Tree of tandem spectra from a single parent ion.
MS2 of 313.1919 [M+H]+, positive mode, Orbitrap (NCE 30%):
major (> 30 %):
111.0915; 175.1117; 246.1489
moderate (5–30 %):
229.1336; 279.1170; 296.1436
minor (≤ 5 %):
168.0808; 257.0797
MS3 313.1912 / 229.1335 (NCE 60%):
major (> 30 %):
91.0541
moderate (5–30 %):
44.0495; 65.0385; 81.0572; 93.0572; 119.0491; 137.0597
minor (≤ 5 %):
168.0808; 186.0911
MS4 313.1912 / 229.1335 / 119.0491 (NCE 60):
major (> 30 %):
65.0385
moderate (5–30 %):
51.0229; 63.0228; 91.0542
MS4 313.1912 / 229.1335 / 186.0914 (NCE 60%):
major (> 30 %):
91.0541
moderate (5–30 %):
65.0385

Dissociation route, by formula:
C19H25N2O2+, minus C5H8O gives C14H17N2O+, minus C6H10N2 gives C8H7O+
C19H25N2O2+, minus C5H8O gives C14H17N2O+, minus C2H5N gives C12H12NO+
FORMULA	C19H24N2O2
SMILES	CC1(C)CCc2cc(CC(=O)NCCn3cccc3)ccc2O1
